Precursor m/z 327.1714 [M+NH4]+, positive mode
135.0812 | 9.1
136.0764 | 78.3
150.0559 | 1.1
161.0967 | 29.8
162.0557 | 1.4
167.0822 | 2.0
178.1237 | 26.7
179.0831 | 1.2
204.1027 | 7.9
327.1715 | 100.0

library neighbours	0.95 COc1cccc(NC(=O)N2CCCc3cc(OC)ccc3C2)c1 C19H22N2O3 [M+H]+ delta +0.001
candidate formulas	C16H20FNO4 (-0.2 ppm), C11H21ClFN5O2 (+2.6 ppm), C19H19NO3 (+3.5 ppm), C17H21F2NS (+4.2 ppm), C7H19F4N7S (+5.5 ppm); 29 CHNOPSFCl formulas within 10 ppm
formula	C19H19NO3
precursor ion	C19H23N2O3+
fragments	204.1027 C12H14NO2+; 161.0967 C11H13O+; 136.0764 C8H10NO+
rdbe	11
smiles	C1(c2ccccc2C)CC1C(=O)Nc1cccc(CC(=O)O)c1
instrument	Bruker timsTOF Pro 2
collision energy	20 eV
ccs	179.1
